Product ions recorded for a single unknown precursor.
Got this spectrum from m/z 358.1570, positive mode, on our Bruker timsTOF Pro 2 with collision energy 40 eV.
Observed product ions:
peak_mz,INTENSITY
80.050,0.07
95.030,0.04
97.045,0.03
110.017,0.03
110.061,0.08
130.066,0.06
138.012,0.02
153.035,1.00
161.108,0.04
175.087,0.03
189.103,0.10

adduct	[M+H]+
neutral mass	357.1489
precursor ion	C19H21FN3O3+
fragments	153.035 C8H6FO2+; 95.030 C6H4F+
formula	C19H20FN3O3
rdbe	11
groups	amide, lactam, methoxy, benzene ring, pyridine, aryl fluoride
name	5-fluoro-2-methoxy-N-{[(2R,3S)-1-methyl-5-oxo-2-(pyridin-4-yl)pyrrolidin-3-yl]methyl}benzamide
smiles	COc1ccc(F)cc1C(=O)NCC1CC(=O)N(C)C1c1ccncc1
